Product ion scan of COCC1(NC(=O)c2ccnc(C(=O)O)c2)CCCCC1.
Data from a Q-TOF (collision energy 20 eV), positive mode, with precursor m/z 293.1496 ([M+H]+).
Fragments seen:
95.086:245[C7H11+] 106.029:196[C6H4NO+] 123.055:50[C6H7N2O+] 125.096:27[C8H13O+] 126.104:69[C8H14O+] 127.112:55[C8H15O+] 135.055:176[C7H7N2O+] 136.040:56[C7H6NO2+] 149.035:28[C7H5N2O2+] 167.045:88[C7H7N2O3+] 215.118:36[C13H15N2O+] 217.134:33[C13H17N2O+] 247.144:921[C14H19N2O2+] 265.155:123[C14H21N2O3+] 275.139:381[C15H19N2O3+] 293.150:999[C15H21N2O4+]
CCS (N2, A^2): 175.9
